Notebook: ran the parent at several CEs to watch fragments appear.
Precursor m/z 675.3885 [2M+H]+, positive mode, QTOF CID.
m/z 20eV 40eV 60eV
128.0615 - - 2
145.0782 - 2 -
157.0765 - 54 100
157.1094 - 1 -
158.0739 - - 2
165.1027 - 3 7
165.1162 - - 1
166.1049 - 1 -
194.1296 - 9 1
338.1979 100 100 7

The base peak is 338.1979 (C19H24N5O+) when the collision energy is low and 157.0765 (C10H9N2+) when it is high.
fragments: 338.1979 C19H24N5O+, 157.0765 C10H9N2+
formula: C19H23N5O
smiles: CCn1cc(C(=O)NCc2ccc(-c3ccn[nH]3)cc2)c(C(C)C)n1
